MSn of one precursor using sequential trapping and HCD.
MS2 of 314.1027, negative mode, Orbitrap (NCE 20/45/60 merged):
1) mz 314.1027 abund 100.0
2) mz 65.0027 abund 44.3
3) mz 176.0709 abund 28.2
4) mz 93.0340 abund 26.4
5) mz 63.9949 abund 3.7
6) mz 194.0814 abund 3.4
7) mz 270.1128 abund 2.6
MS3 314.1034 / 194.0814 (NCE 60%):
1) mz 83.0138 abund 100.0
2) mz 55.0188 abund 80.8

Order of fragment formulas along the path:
C17H16NO5-, minus C7H4O2 gives C10H12NO3-
1. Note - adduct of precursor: [M-H]-
2. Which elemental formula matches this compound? C17H17NO5
3. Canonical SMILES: O=C(O)C1CCN(C(=O)c2ccc(Oc3ccccc3)o2)CC1
